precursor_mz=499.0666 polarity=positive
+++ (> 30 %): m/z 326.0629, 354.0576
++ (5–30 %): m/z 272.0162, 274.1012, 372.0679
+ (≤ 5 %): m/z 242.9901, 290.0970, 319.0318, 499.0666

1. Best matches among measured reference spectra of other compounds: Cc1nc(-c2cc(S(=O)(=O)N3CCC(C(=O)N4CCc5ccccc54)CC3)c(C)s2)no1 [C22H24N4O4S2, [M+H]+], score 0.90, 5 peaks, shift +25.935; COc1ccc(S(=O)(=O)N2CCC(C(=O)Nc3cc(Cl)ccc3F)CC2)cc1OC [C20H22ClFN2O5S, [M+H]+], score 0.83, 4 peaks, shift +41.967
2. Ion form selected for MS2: [M+H]+
3. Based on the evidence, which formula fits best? C20H20ClFN4O4S2
4. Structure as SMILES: CCc1nc(-c2csc(S(=O)(=O)N3CCCC(C(=O)Nc4ccc(F)c(Cl)c4)C3)c2)no1
5. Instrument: Orbitrap ID-X
6. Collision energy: NCE 20%
